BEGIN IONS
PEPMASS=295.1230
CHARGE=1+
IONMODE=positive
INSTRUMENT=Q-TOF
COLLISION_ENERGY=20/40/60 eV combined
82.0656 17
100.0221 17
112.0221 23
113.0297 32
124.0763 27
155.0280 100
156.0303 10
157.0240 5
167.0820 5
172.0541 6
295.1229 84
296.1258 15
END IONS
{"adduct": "[M+H]+", "formula": "C13H18N4O2S", "smiles": "Cc1ncsc1CNC(=O)NC(C)c1c(C)noc1C"}
